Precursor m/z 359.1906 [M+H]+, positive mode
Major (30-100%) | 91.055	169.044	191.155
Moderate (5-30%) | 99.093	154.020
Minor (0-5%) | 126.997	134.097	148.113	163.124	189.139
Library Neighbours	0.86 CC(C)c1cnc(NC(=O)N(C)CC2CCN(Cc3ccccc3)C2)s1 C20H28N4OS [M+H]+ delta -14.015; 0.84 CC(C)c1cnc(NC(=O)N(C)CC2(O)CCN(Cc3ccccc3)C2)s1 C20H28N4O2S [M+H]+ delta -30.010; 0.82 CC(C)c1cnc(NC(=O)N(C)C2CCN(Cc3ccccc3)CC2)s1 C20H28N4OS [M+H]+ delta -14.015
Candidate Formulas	C15H29ClF2N2O3 (-0.4 ppm), C19H26N4OS (+1.7 ppm), C21H24F2N2O (-6.6 ppm); 56 CHNOPSFCl formulas within 10 ppm
Formula	C19H26N4OS
Diagnostic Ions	91.055 = benzyl/tropylium
Smiles	c1(C(C)C)cnc(NC(=O)N2CCCN(Cc3ccccc3)CC2)s1
Instrument	Bruker timsTOF Pro 2
Collision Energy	40 eV
Ccs	185.8
